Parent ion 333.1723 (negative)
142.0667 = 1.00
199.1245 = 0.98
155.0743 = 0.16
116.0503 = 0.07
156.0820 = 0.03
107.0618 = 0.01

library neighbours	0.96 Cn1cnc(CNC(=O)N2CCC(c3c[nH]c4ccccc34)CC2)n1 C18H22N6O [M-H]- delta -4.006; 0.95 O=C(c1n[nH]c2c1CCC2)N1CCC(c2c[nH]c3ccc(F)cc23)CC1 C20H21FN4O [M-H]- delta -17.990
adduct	[M-H]-
candidate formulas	C20H22N4O (+0.6 ppm), C14H26F4O4 (+8.5 ppm), C10H25F3N6OS (+9.9 ppm); 34 CHNOPSFCl formulas within 10 ppm
formula	C20H22N4O
precursor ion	C20H21N4O-
fragments	199.1245 C13H15N2-, 155.0743 C11H9N-, 142.0667 C10H8N-, 116.0503 C8H6N-
smiles	O=C(c1n[nH]c2c1CCC2)N1CCC(c2c[nH]c3ccccc23)CC1
instrument	Bruker timsTOF Pro 2
collision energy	60 eV
ccs	191.2
